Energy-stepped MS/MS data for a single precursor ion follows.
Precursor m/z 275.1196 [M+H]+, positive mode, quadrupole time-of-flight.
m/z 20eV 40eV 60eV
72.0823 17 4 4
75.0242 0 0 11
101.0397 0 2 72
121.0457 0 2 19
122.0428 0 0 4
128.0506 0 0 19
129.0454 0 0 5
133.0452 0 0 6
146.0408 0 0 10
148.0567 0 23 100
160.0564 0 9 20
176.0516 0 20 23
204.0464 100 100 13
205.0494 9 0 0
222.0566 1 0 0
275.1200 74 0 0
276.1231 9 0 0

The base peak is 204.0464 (C11H7FNO2+) when the collision energy is low and 148.0567 (C9H7FN+) when it is high.
Q: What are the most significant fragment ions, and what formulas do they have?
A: 204.0464 C11H7FNO2+; 176.0516 C10H7FNO+; 160.0564 C10H7FN+; 148.0567 C9H7FN+; 72.0823 C4H10N+
Q: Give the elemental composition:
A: C15H15FN2O2
Q: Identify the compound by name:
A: 6-fluoro-8-methyl-3-(pyrrolidine-1-carbonyl)-1,4-dihydroquinolin-4-one
Q: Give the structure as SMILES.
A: Cc1cc(F)cc2c(=O)c(C(=O)N3CCCC3)c[nH]c12
